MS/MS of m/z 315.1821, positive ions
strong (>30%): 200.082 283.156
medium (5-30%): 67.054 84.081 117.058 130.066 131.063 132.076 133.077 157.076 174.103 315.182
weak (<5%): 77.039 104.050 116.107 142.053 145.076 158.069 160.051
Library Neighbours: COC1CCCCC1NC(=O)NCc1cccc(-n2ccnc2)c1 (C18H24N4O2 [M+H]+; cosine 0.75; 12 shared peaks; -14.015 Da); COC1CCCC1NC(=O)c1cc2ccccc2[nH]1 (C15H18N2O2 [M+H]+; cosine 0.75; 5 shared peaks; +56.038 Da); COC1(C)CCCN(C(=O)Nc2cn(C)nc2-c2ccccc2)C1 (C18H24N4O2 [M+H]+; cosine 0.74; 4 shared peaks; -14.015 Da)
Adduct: [M+H]+
Formula: C17H22N4O2
Precursor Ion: C17H23N4O2+
Groups: methoxy; urea; benzene ring; pyrazole
Smiles: COC1(CNC(=O)Nc2cc(C)n(-c3ccccc3)n2)CCC1
Instrument: Bruker timsTOF Pro 2
Collision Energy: stepped 20/40/60 eV
Ccs: 179.8
